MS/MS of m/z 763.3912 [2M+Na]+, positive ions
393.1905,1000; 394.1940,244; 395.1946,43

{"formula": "C20H26N4O3", "fragments": "393.1905 C20H26N4NaO3+", "instrument": "Bruker timsTOF Pro 2", "collision_energy": "20 eV", "ccs": "266.4"}
